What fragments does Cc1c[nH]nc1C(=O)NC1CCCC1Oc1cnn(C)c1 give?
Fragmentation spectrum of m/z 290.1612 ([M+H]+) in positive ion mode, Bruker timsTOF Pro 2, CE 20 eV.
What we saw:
192.1140:999[C10H14N3O+] 109.0402:762[C5H5N2O+] 84.0814:643[C5H10N+] 290.1619:502[C14H20N5O2+] 126.0670:125[C5H8N3O+] 175.0874:124[C10H11N2O+] 182.1292:94[C9H16N3O+] 165.1032:93[C9H13N2O+] 99.0561:51[C4H7N2O+]
